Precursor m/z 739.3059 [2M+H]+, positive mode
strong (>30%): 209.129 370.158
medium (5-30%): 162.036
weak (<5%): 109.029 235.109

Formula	C20H20FN3O3
Rdbe	12
Groups	amide, benzene ring, indole, piperidine, furan, aryl fluoride
Smiles	Cc1occc1C(=O)NC1CCN(C(=O)c2c[nH]c3cc(F)ccc23)CC1
Instrument	Bruker timsTOF Pro 2
Collision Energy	40 eV
Ccs	269.3
